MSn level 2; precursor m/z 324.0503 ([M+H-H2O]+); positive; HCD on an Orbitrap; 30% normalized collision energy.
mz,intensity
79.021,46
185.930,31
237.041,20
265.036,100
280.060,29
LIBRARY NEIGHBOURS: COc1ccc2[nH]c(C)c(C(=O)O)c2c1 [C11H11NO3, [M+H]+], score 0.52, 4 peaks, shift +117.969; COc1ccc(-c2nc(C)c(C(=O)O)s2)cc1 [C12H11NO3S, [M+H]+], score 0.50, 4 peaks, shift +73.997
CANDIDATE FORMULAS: C17H11NO7 (+0.1 ppm), C16H6F3N5O (+3.4 ppm), C12H11F4NO6 (+3.9 ppm); 52 CHNOPSFCl formulas within 5 ppm
FORMULA: C17H11NO7
FRAGMENTS: 280.060 C16H10NO4+; 265.036 C15H7NO4+
NEUTRAL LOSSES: CO2 (carbon dioxide) to 280.060
RDBE: 13
CLASS: Phenanthrenes and derivatives / Aristolochic acids and derivatives
NP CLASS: Alkaloids / Tyrosine alkaloids
GROUPS: carboxylic acid; methoxy; nitro; benzene ring
SMILES: COc1cccc2c1cc([N+](=O)[O-])c1c(C(=O)O)cc3c(c12)OCO3
NAME: Aristolochic acid
REPORTED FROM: Aristolochia kaempferi, Aristolochia mollissima, Aristolochia manshuriensis, Aristolochia fangchi and 51 more
